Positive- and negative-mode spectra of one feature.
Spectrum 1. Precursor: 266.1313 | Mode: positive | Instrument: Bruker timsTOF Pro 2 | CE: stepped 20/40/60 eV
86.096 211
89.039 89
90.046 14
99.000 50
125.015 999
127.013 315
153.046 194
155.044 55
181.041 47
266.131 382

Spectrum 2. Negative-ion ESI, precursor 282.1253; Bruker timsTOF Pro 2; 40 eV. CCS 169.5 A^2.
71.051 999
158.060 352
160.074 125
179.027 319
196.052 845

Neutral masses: 283.1346 from 266.1313 as [M+H-H2O]+; 283.1326 from 282.1253 as [M-H]-.
1. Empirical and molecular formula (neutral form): C15H22ClNO2
2. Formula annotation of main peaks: from the [M+H-H2O]+ precursor, 181.041 C10H10ClO+, 153.046 C9H10Cl+, 125.015 C7H6Cl+, 89.039 C7H5+, 86.096 C5H12N+
3. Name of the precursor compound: 3-(3-chlorophenyl)-N-(3-hydroxy-2,2-dimethylpropyl)-2-methylpropanamide
4. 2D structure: CC(Cc1cccc(Cl)c1)C(=O)NCC(C)(C)CO
